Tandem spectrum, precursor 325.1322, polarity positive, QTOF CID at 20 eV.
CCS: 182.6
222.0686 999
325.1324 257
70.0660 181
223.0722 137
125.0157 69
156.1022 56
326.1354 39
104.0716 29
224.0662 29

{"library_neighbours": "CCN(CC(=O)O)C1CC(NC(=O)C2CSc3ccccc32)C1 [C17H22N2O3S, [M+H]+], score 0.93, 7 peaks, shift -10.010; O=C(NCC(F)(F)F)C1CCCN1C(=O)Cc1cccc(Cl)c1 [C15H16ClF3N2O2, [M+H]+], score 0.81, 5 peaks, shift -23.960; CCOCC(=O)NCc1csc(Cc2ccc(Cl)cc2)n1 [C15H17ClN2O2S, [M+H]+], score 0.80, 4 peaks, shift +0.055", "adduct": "[M+H]+", "candidate_formulas": "C16H21ClN2O3 (+2.6 ppm), C9H15F3N8O2 (-6.4 ppm), C11H19ClF2N6O (-8.5 ppm), C17H24O2S2 (+9.7 ppm); 50 CHNOPSFCl formulas within 10 ppm", "formula": "C16H21ClN2O3", "fragments": "222.0686 C12H13ClNO+; 125.0157 C7H6Cl+; 70.0660 C4H8N+", "diagnostic_ions": "125.0157 = chlorobenzyl", "smiles": "CCN(CC(=O)O)C1CC(NC(=O)Cc2ccccc2Cl)C1", "name": "2-({3-[2-(2-chlorophenyl)acetamido]cyclobutyl}(ethyl)amino)acetic acid"}
